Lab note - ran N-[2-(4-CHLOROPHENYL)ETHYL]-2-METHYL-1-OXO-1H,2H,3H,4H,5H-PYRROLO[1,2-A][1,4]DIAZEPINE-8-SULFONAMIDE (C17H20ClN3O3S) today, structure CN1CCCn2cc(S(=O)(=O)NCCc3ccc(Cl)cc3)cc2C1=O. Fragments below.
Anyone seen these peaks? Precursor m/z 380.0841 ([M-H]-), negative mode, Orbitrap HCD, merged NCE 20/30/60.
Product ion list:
- SHORT [below 5%]: 344.0261
- MEDIUM [5-30%]: 77.9653 [NO2S-],163.0876 [C9H11N2O-]
- TALL [above 30% of base peak]: 125.0163 [C7H6Cl-],242.0602 [C9H12N3O3S-],380.0835 [C17H19ClN3O3S-]
